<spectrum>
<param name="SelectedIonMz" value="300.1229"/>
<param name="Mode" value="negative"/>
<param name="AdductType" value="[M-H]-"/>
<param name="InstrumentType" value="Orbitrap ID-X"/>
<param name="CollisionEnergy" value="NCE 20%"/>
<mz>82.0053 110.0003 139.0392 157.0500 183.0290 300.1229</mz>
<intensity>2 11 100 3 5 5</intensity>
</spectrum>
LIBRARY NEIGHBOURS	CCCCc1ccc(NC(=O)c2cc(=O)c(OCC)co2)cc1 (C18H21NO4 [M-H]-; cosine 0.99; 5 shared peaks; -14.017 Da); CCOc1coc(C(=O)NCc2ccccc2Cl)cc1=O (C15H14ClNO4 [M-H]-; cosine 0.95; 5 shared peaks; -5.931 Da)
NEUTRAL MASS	301.1314
CANDIDATE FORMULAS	C12H20ClN5O2 (-1.2 ppm), C17H19NO4 (-4.1 ppm), C13H15N7O2 (+4.8 ppm); 16 CHNOPSFCl formulas within 5 ppm
FORMULA	C17H19NO4
PRECURSOR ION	C17H18NO4-
GROUPS	amide, benzene ring
SMILES	CCOc1coc(C(=O)NCCCc2ccccc2)cc1=O
